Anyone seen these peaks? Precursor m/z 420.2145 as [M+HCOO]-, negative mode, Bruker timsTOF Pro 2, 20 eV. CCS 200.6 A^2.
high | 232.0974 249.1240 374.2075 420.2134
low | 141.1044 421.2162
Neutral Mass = 375.2158
Precursor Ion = C21H30N3O6-
Fragments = 374.2075 C20H28N3O4-; 249.1240 C13H17N2O3-; 232.0974 C13H14NO3-
Neutral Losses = CH2O2 (formic acid from the adduct) to 374.2075
Formula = C20H29N3O4
Rdbe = 8
Groups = amide; urea; benzene ring
Smiles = O=C(CCNC(=O)NC1CCCCC1)NCCc1ccc2c(c1)OCCO2
